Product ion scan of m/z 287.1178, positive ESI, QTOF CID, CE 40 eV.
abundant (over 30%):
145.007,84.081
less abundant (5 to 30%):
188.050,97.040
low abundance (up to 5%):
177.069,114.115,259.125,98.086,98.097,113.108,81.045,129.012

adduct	[M+H]+
formula	C11H18N4O3S
smiles	CC(C)C1C(=O)NCCN1S(=O)(=O)c1cnn(C)c1
